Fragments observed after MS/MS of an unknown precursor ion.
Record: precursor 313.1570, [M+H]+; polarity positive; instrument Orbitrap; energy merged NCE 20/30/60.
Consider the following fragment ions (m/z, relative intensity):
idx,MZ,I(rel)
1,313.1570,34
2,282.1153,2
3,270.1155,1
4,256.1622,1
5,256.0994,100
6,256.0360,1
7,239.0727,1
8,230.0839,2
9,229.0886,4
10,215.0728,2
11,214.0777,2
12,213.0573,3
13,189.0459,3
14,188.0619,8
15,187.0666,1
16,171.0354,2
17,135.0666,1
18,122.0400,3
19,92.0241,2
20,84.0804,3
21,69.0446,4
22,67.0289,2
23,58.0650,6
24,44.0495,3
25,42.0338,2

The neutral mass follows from [M+H]+ as 313.1570 - 1.0073 = 312.1497 Da.
Formula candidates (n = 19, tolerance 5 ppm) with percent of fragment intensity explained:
C9H25N6O2PS 0.0 ppm, 96%
C12H22F2N2O5 +0.1 ppm, 84%
C16H17FN6 -0.5 ppm, 97%
C10H25ClN6OS -0.6 ppm, 92%
C8H21FN8O2S +1.6 ppm, 85%
Of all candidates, C16H17FN6 explains the product ions best (-0.5 ppm, RDBE 11).
Fragment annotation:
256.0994 C13H11FN5+, loss of C3H7N
229.0886 C12H10FN4+, loss of C4H8N2
188.0619 C10H7FN3+, loss of C6H11N3
69.0446 C3H5N2+, loss of C13H13FN4
58.0650 C3H8N+, loss of C13H10FN5
Observed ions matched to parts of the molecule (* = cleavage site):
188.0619 *c1nc(N)c(*)c(-c2ccc(F)cc2)n1
Identified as CN1CCN(c2nc(N)c(C#N)c(-c3ccc(F)cc3)n2)CC1 (molecular formula C16H17FN6).
